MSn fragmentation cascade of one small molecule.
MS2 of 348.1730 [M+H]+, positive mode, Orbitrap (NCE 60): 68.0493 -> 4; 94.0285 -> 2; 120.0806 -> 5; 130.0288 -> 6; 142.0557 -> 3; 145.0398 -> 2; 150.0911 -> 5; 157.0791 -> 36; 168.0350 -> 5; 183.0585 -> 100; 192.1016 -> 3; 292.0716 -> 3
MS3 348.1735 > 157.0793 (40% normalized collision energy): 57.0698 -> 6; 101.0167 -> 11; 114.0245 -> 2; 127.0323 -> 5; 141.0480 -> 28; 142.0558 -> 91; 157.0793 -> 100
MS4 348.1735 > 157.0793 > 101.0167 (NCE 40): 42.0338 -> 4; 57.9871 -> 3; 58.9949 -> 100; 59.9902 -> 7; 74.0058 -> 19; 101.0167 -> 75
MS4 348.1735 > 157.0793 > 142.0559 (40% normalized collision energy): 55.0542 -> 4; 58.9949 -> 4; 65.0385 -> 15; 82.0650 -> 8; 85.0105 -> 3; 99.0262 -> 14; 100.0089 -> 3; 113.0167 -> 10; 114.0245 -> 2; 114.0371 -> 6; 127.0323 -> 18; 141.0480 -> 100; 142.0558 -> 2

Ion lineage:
C18H26N3O2S+ -(C11H13NO2)-> C7H13N2S+ -(C4H8)-> C3H5N2S+
C18H26N3O2S+ -(C11H13NO2)-> C7H13N2S+ -(CH3)-> C6H10N2S+
Q: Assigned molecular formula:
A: C18H25N3O2S
Q: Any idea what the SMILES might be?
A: c1cccn1C1(CC(=O)Nc2nc(C(C)(C)C)cs2)CCOCC1
